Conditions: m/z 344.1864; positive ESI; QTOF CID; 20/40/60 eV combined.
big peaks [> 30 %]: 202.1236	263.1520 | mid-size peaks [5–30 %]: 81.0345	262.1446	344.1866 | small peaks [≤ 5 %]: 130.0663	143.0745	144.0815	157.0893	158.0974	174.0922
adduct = [M+H]+
formula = C20H25NO4
smiles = OC(COCc1ccco1)CN1CC2(CCOCC2)c2ccccc21
name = 1-{1,2-dihydrospiro[indole-3,4'-oxan]-1-yl}-3-[(furan-2-yl)methoxy]propan-2-ol
